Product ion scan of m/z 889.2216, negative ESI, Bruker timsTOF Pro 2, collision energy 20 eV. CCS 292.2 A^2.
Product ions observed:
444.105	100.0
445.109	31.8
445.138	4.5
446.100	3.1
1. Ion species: [2M-H]-
2. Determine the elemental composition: C21H23N3O4S2
3. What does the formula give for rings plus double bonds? 12
